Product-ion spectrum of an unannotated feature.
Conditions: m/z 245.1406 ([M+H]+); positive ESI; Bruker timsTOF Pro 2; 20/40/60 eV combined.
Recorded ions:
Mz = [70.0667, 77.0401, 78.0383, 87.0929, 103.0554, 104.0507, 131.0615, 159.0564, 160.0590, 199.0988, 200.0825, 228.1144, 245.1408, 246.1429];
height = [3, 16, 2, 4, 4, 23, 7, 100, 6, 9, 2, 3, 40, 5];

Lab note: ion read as [M+H]+, so M = 245.1406 - 1.0073 = 244.1333 Da.
Note: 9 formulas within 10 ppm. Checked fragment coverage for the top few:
C5H18ClFN8 +2.6 ppm, 68%
C13H16N4O +3.7 ppm, 93%
C8H16F4N4 +9.1 ppm, 66%
The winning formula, C13H16N4O, shows a +3.7 ppm deviation and RDBE 8.
Breaking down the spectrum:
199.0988 C11H11N4+, loss of C2H6O
159.0564 C9H7N2O+, loss of C4H10N2
131.0615 C8H7N2+, loss of C5H10N2O
87.0929 C4H11N2+, loss of C9H6N2O
77.0401 C6H5+, loss of C7H12N4O; phenyl
Likely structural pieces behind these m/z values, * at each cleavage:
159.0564 *C(=O)c1n[nH]c2ccc(C)cc12
131.0615 *c1n[nH]c2ccc(C)cc12
87.0929 *N1CCC(N)C1
Confirmed: C1CC(N)CN1C(=O)c1n[nH]c2ccc(C)cc12 (C13H16N4O).
